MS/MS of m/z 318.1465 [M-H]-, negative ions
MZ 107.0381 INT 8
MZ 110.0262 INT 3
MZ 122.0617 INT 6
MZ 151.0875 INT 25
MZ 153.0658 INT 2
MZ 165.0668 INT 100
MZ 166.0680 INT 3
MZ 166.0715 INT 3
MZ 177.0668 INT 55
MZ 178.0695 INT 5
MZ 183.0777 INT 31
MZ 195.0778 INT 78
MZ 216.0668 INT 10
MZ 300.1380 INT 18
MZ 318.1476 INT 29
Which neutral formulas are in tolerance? C16H21N3O4 (+1.8 ppm), C9H18FN9O3 (+6.6 ppm), C13H25N3O4S (-8.8 ppm); 30 CHNOPSFCl formulas within 10 ppm. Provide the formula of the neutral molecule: C16H21N3O4. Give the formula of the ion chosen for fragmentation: C16H20N3O4-. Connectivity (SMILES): N1(c2ccccc2OC)CC(C(=O)NC(C)(C)C(N)=O)CC1=O. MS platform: Bruker timsTOF Pro 2. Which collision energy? 20 eV. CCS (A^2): 179.4.
